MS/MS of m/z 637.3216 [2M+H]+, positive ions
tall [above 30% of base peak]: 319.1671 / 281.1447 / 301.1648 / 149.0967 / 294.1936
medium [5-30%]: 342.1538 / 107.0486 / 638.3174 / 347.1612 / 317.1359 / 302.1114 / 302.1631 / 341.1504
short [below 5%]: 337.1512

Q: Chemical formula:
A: C17H22N2O4
Q: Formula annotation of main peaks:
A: 319.1671 C17H23N2O4+; 149.0967 C10H13O+; 107.0486 C7H7O+
Q: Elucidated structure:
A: CCCOc1ccc(CNC(=O)CCN2C(=O)CCC2=O)cc1
Q: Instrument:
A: Bruker timsTOF Pro 2
Q: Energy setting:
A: 20 eV
Q: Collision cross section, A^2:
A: 240.2
